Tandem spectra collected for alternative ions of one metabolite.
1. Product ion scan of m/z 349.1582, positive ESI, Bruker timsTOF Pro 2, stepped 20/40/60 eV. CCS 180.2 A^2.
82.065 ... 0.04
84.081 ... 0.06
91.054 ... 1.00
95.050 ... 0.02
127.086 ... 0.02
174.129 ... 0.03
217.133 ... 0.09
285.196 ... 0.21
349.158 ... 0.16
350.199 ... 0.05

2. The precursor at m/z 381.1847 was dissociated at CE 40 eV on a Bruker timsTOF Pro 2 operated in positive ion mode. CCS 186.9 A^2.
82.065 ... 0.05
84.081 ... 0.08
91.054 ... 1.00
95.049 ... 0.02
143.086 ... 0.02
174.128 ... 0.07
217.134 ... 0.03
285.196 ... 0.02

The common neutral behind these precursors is 380.1771 from 349.1582 as [M+H-CH3OH]+; 380.1774 from 381.1847 as [M+H]+.
1. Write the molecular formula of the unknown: C19H28N2O4S
2. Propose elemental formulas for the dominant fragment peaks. from the [M+H-CH3OH]+ precursor, 174.129 C12H16N+, 91.054 C7H7+, 84.081 C5H10N+, 82.065 C5H8N+
3. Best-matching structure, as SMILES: COC1(CC(=O)NC2CCN(S(=O)(=O)Cc3ccccc3)CC2)CCC1
4. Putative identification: 2-(1-methoxycyclobutyl)-N-(1-phenylmethanesulfonylpiperidin-4-yl)acetamide
